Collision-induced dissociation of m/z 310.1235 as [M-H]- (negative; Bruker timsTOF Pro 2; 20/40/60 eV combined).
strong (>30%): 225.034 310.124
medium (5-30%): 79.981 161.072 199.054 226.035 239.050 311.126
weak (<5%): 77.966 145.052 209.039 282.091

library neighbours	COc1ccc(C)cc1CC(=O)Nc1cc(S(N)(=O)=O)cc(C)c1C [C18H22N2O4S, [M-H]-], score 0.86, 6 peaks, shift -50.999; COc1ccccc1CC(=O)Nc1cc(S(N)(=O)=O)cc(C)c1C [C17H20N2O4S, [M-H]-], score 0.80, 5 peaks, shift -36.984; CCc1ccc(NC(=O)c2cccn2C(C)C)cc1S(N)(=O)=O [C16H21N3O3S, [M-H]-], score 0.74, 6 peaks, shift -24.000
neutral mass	311.1304
candidate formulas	C14H21N3O3S (+1.3 ppm), C17H17F4N (+3.4 ppm), C11H19F6NO2 (-3.9 ppm), C11H23Cl2N5O (+9.0 ppm); 35 CHNOPSFCl formulas within 10 ppm
formula	C14H21N3O3S
smiles	C1CC1N(C)CC(=O)Nc1cc(S(N)(=O)=O)cc(C)c1C
